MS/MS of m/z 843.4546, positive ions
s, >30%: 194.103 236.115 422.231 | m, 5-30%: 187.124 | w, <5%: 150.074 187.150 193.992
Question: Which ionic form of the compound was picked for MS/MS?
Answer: [2M+H]+
Question: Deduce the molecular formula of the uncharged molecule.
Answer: C22H27N7O2
Question: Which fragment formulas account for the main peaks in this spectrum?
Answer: 422.231 C22H28N7O2+; 236.115 C10H14N5O2+; 194.103 C8H12N5O+; 187.124 C12H15N2+
Question: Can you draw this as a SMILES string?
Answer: O1CCN(C(=O)c2nc3n(n2)CCCN3)C(c2c(C)nn(Cc3ccccc3)c2C)C1
Question: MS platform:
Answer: Bruker timsTOF Pro 2
Question: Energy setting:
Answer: 40 eV
Question: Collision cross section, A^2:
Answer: 279.0
